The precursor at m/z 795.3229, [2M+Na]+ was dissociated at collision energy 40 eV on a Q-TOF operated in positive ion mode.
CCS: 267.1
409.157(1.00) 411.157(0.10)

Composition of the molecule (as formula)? C21H26N2O3S
RDB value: 10
